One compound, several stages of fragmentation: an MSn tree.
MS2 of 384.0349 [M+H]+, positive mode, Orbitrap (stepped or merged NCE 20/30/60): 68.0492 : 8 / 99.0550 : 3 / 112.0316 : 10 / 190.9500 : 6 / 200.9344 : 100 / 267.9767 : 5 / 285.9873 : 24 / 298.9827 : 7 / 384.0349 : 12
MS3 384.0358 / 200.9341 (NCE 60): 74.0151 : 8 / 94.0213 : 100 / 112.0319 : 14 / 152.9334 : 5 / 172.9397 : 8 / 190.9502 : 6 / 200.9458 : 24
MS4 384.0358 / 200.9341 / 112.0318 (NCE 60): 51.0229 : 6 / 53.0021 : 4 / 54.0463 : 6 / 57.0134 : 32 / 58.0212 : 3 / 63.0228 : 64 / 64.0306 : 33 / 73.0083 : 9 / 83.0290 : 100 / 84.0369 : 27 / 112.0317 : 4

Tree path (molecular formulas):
C15H16BrFN3O3+, minus C8H13N3O2 gives C7H3BrFO+
{"formula": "C15H15BrFN3O3", "smiles": "CCc1nnc(C2CC(O)CN2C(=O)c2cc(F)cc(Br)c2)o1"}
